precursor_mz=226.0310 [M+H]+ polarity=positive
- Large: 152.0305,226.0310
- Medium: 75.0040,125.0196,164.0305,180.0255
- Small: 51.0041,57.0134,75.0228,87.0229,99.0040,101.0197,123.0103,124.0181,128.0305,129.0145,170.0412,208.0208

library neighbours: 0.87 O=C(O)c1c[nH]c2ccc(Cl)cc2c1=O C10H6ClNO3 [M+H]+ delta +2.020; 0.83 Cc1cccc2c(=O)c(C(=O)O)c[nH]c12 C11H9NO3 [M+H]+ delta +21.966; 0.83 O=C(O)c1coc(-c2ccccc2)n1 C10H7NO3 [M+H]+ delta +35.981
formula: C10H5F2NO3
groups: carboxylic acid, benzene ring, pyridine, aryl fluoride
smiles: O=C(O)c1c[nH]c2cc(F)c(F)cc2c1=O
instrument: Orbitrap ID-X, MSn scans merged into one pseudo-MS2
collision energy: merged NCE 20/40/60
